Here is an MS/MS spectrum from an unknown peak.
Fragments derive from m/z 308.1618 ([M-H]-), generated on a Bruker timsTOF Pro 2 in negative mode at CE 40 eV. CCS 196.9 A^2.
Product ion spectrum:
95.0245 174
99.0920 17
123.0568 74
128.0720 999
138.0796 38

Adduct [M-H]- -> M = 308.1618 + 1.0073 = 309.1691 Da
10 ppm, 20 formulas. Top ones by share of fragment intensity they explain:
C15H23N3O4 +0.7 ppm, 100%
C9H24N7O3P +4.1 ppm, 100%
C11H19N9O2 +9.4 ppm, 100%
Fragments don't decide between C15H23N3O4 and C11H19N9O2 here. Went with C15H23N3O4 (+0.7 ppm, RDBE 6).
Going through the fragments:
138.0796 C7H10N2O-, loss of C8H12NO3
128.0720 C6H10NO2-, loss of C9H12N2O2
123.0568 C6H7N2O-, loss of C9H15NO3
95.0245 C4H3N2O-, loss of C11H19NO3
Substructures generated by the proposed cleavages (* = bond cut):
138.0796 *Cc1nc(C(C)(C)C)no1
128.0720 *N1CCC(C)(C(=O)O)C1
123.0568 *c1nc(C(C)(C)C)no1
95.0245 *CCc1nc(*)no1
Name: 1-[3-(3-tert-butyl-1,2,4-oxadiazol-5-yl)propanoyl]-3-methylpyrrolidine-3-carboxylic acid; Formula: C15H23N3O4; SMILES: CC1(C(=O)O)CCN(C(=O)CCc2nc(C(C)(C)C)no2)C1
The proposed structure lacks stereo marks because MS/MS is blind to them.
